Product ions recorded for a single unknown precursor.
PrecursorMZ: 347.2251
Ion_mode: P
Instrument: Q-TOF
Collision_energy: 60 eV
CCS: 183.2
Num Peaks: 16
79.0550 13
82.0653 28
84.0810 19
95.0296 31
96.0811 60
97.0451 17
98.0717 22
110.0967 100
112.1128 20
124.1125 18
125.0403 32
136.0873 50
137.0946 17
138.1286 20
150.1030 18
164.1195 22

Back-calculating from [M+H]+, 347.2251 - 1.0073 yields a neutral mass of 346.2178 Da.
formula_candidates=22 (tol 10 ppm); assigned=C19H27FN4O; error=+2.7 ppm; rdbe=8
Major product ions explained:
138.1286 C9H16N+, loss of C10H12FN3O
136.0873 C7H10N3+, loss of C12H18FNO
125.0403 C7H6FO+, loss of C12H22N4
112.1128 C7H14N+, loss of C12H14FN3O
110.0967 C7H12N+, loss of C12H16FN3O
98.0717 C4H8N3+, loss of C15H20FNO
96.0811 C6H10N+, loss of C13H18FN3O
95.0296 C6H4F+, loss of C13H24N4O
82.0653 C5H8N+, loss of C14H20FN3O
Give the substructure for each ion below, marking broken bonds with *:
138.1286 *CCCN1CCCC(C*)C1
125.0403 *COc1ccc(F)cc1
98.0717 *n1nc(C)nc1C
95.0296 *c1ccc(F)cc1
Correct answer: Cc1nc(C)n(CC2CCCN(CCCOc3ccc(F)cc3)C2)n1 with formula C19H27FN4O
